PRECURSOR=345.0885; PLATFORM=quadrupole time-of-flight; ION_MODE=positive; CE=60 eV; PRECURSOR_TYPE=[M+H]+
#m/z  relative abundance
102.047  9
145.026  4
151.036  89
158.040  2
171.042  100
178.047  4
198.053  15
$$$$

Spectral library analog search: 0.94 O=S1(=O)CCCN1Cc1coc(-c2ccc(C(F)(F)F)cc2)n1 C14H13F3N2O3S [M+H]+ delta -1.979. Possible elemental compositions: C12H16F4N2O3S (-1.6 ppm), C15H15F3N2O2S (+1.7 ppm), C14H26Cl2OS2 (+2.9 ppm), C8H18ClF4N4O2P (+5.9 ppm), C8H16F4N2O8 (-8.9 ppm); 109 CHNOPSFCl formulas within 10 ppm. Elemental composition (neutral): C15H15F3N2O2S. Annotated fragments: 198.053 C10H7F3N+; 178.047 C10H6F2N+; 145.026 C7H4F3+. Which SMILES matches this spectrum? CCC(SCc1coc(-c2ccc(C(F)(F)F)cc2)n1)C(N)=O.
